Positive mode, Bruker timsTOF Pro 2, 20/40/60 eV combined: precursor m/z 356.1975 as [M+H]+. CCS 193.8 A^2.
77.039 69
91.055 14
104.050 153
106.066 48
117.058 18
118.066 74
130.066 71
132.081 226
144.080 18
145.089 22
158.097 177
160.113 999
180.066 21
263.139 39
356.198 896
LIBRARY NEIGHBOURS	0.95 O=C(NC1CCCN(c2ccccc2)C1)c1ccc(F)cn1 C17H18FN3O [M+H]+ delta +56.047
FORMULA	C20H25N3O3
FRAGMENTS	160.113 C11H14N+, 158.097 C11H12N+, 132.081 C9H10N+, 130.066 C9H8N+, 118.066 C8H8N+, 106.066 C7H8N+, 104.050 C7H6N+, 77.039 C6H5+
NAME	2-(oxan-4-yl)-N-(1-phenylpiperidin-3-yl)-1,3-oxazole-4-carboxamide
SMILES	O=C(NC1CCCN(c2ccccc2)C1)c1coc(C2CCOCC2)n1
